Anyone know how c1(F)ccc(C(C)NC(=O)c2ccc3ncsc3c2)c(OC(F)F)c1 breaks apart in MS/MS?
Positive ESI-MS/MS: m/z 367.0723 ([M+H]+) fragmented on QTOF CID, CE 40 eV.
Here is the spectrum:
189.053   57% (C9H8F3O+); 179.028   13% (C8H7N2OS+); 169.047   20%; 166.068   4%; 162.001   32% (C8H4NOS+); 149.040   100%; 141.052   16%; 139.056   17% (C8H8FO+); 136.022   27% (C7H6NS+); 134.007   4%; 123.061   3%; 121.046   24%; 103.056   8%; 101.039   13% (C8H5+); 75.023   3% (C6H3+)
